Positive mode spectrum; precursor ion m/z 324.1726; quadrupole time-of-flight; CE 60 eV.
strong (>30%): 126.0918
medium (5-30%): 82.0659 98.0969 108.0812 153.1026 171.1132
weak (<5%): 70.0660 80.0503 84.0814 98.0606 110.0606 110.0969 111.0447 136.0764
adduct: [M+H]+
formula: C16H22FN3O3
smiles: Cc1ccc(NC(=O)C(C)N2CCCC(O)(C(N)=O)C2)c(F)c1
